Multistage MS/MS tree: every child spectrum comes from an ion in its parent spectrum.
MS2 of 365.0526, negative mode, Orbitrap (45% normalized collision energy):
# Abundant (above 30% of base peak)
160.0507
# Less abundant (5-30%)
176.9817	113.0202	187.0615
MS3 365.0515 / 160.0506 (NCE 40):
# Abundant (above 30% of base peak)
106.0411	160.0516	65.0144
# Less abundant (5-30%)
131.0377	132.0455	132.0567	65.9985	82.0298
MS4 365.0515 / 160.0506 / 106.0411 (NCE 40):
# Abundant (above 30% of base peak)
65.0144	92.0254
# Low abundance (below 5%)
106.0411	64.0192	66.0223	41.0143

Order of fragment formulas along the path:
C15H11F2N4O3S-, minus C7H5F2NO2S gives C8H6N3O-, minus C3H2O gives C5H4N3-
Question: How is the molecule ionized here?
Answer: [M-H]-
Question: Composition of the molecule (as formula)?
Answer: C15H12F2N4O3S
Question: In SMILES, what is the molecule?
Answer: O=c1c2c(nc3cc[nH]n13)CCN(S(=O)(=O)c1cc(F)cc(F)c1)C2
